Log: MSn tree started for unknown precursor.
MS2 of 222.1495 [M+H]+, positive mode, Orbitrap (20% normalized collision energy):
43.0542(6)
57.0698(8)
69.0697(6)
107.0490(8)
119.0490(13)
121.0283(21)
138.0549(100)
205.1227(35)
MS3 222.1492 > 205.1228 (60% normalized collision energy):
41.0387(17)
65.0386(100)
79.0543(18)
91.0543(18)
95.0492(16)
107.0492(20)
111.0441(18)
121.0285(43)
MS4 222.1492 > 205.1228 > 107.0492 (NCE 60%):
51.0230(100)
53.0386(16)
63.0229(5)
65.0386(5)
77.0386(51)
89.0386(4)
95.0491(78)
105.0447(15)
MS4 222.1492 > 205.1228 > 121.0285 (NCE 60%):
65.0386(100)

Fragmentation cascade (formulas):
C13H20NO2+ -(H3N)-> C13H17O2+ -(C6H10O)-> C7H7O+
C13H20NO2+ -(H3N)-> C13H17O2+ -(C6H12)-> C7H5O2+
What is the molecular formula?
C13H19NO2
SMILES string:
CCCCCCOc1ccccc1C(N)=O
Structure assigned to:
exalamide
